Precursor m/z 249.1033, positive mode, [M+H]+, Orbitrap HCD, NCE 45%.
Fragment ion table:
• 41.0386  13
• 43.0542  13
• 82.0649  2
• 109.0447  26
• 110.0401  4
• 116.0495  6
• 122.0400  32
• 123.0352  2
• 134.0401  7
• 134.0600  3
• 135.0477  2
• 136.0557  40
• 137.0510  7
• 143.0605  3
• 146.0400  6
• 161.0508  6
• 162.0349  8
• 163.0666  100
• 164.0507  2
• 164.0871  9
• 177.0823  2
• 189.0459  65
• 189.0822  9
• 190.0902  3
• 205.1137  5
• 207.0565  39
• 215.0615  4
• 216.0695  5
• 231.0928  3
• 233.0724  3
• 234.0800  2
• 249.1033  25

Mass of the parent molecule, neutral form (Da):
248.0961
MolecularFormula:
C13H13FN2O2
Determine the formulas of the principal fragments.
207.0565 C10H8FN2O2+, 189.0459 C10H6FN2O+, 163.0666 C9H8FN2+
Telltale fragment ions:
109.0447 = fluorobenzyl
Proposed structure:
CC(C)c1c(C(=O)O)cnn1-c1ccc(F)cc1
Which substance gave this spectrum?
1-(4-fluorophenyl)-5-(propan-2-yl)-1H-pyrazole-4-carboxylic acid
